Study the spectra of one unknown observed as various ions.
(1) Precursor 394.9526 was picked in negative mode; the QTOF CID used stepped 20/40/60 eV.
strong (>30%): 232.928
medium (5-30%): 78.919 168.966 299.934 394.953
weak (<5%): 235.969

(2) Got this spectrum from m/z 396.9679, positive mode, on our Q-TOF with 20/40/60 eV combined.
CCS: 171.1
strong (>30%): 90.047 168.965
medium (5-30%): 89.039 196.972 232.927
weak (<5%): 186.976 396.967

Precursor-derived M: 395.9599 from 394.9526 as [M-H]-, 395.9606 from 396.9679 as [M+H]+.
Give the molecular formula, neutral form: C12H11BrF2N2O4S. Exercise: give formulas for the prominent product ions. from the [M+H]+ precursor, 232.927 C7H6BrO2S+, 90.047 C7H6+. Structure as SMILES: Cc1ccc(Br)cc1S(=O)(=O)Nc1c(OC(F)F)noc1C.
